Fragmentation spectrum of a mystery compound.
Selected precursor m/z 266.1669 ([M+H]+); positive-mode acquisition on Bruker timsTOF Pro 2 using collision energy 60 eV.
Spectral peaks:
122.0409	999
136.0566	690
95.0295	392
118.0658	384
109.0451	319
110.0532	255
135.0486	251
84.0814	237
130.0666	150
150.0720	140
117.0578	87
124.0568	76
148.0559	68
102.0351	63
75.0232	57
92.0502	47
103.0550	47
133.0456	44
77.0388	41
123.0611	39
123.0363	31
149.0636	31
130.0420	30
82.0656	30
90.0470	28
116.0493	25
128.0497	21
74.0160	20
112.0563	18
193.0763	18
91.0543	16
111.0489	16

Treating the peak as [M+H]+ leaves a neutral of 266.1669 - 1.0073 = 265.1596 Da.
Candidate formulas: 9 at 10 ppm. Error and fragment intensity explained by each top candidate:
C14H20FN3O +2.2 ppm, 99%
C14H23N3S -6.2 ppm, 26%
C17H19N3 +6.5 ppm, 27%
C7H17F2N9 +8.0 ppm, 52%
C9H23N5O2S +9.0 ppm, 53%
m/z 95.0295: C6H4F+ (C14H20FN3O); unassigned (C9H23N5O2S).
C14H20FN3O accounts for the largest share of fragment intensity and is selected (+2.2 ppm, RDBE 6).
Annotated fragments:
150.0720 C9H9FN+, loss of C5H12N2O
136.0566 C8H7FN+, loss of C6H14N2O
135.0486 C8H6FN+, loss of C6H15N2O
124.0568 C7H7FN+, loss of C7H14N2O
122.0409 C7H5FN+, loss of C7H16N2O
117.0578 C8H7N+, loss of C6H14FN2O
109.0451 C7H6F+, loss of C7H15N3O; fluorobenzyl
95.0295 C6H4F+, loss of C8H17N3O
84.0814 C5H10N+, loss of C9H11FN2O; tetrahydropyridinium (piperidine type)
Cleavage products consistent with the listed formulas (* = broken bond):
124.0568 *C(*)Nc1ccccc1F
122.0409 *C(*)Nc1ccccc1F
95.0295 *c1ccccc1F
84.0814 *C1CCN(*)CC1
Our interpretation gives N-ethyl-4-[(2-fluorophenyl)amino]piperidine-1-carboxamide (C14H20FN3O): CCNC(=O)N1CCC(Nc2ccccc2F)CC1
